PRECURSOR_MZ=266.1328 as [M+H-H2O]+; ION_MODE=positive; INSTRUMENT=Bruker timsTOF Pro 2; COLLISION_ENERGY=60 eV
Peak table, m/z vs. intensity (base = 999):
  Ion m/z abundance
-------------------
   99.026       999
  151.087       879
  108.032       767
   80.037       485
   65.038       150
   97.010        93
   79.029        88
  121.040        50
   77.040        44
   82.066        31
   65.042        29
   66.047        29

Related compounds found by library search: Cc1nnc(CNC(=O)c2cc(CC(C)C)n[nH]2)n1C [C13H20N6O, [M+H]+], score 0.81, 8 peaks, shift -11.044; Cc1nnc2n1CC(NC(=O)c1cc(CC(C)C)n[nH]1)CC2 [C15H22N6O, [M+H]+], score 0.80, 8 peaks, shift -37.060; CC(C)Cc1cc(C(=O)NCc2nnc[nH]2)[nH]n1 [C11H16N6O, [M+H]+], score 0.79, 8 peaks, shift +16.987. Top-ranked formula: C13H21N3O2S. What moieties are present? amide, alcohol, thioether, pyrazole. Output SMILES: CC(C)Cc1cc(C(=O)NCC2(O)CCSC2)[nH]n1.
